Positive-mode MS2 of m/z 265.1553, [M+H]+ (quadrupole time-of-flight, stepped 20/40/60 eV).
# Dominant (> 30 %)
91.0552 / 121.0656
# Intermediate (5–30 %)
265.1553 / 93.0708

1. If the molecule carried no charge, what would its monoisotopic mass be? 264.1474
2. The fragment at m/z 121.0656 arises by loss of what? C6H12N2O2
3. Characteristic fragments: 91.0552 = benzyl/tropylium
4. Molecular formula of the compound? C14H20N2O3
5. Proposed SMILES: C(=O)(C1CNCCO1)N(C)Cc1ccccc1OC
